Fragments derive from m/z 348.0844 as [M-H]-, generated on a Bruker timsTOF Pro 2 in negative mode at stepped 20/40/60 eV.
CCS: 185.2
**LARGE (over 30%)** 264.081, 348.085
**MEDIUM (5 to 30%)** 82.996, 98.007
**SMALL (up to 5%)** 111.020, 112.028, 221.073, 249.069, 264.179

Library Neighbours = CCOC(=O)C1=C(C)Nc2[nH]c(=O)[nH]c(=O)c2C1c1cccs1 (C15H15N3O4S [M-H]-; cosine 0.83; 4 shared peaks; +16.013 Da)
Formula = C16H19N3O2S2
Precursor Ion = C16H18N3O2S2-
Fragments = 264.081 C12H14N3O2S-; 98.007 C4H4NS-; 82.996 C4H3S-
Smiles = Cc1csc(C(NC(=O)C(C)NC(=O)c2cccs2)C2CC2)n1
